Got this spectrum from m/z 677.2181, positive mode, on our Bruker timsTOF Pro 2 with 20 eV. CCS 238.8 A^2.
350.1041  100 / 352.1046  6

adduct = [2M+Na]+
formula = C15H21NO5S
precursor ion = C30H42N2NaO10S2+
fragments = 350.1041 C15H21NNaO5S+
